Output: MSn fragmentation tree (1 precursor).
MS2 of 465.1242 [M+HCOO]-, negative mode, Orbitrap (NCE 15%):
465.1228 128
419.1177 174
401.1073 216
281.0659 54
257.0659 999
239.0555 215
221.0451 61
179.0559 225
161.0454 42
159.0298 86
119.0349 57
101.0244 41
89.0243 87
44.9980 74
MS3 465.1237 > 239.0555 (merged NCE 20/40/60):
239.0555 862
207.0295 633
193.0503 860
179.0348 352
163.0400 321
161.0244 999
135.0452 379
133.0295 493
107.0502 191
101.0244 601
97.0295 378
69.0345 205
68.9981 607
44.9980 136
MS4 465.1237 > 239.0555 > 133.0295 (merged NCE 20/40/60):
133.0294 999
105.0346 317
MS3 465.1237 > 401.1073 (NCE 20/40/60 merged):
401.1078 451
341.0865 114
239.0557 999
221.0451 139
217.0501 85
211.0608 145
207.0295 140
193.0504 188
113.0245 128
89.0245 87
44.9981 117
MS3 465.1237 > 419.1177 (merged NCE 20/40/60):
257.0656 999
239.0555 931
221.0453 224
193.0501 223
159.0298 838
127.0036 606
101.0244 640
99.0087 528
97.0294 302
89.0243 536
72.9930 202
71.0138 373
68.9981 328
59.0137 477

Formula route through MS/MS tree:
C18H25O14- -(C7H14O8)-> C11H11O6- -(C3H6O4)-> C8H5O2-
C18H25O14- -(CH4O3)-> C17H21O11-
C18H25O14- -(CH2O2)-> C17H23O12-
1. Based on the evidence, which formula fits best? C17H24O12
2. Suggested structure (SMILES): COC(=O)C1=COC(OC2OC(CO)C(O)C(O)C2O)C2C3(C)OC3C(O)C12O
3. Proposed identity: Sesamoside
